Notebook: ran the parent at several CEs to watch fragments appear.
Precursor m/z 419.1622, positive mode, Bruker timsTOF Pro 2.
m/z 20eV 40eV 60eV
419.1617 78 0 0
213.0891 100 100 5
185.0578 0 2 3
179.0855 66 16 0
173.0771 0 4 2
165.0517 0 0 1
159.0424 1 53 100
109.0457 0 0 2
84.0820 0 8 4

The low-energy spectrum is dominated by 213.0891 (C12H12F3+), the high-energy spectrum by 159.0424 (C8H6F3+).
What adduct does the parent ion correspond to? [M+H]+. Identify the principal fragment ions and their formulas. 213.0891 C12H12F3+; 159.0424 C8H6F3+. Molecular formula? C19H25F3N2O3S. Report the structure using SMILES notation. CS(=O)(=O)NC1CCCN(C(=O)C2(c3cccc(C(F)(F)F)c3)CCCC2)C1.
